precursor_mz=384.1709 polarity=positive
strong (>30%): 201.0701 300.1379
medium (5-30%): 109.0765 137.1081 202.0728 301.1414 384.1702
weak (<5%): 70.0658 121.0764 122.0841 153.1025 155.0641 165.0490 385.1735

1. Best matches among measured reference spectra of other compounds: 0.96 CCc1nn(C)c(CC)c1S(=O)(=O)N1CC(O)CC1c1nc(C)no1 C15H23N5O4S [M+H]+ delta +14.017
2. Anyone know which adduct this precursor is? [M+H]+
3. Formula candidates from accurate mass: C17H21N9S (-1.1 ppm), C16H25N5O4S (+2.3 ppm), C21H22F5N (-9.4 ppm), C29H21N (-9.9 ppm); 83 CHNOPSFCl formulas within 10 ppm
4. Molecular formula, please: C16H25N5O4S
5. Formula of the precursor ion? C16H26N5O4S+
6. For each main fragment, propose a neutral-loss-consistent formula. 300.1379 C13H22N3O3S+; 155.0641 C7H11N2S+; 137.1081 C8H13N2+; 109.0765 C6H9N2+
7. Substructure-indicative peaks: 70.0658 = pyrrolinium (proline/pyrrolidine immonium)
8. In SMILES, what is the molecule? CCc1nn(C)c(CC)c1S(=O)(=O)N1CC(OC)CC1c1nc(C)no1
9. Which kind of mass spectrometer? Bruker timsTOF Pro 2
10. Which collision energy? 20/40/60 eV combined
11. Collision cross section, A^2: 180.4
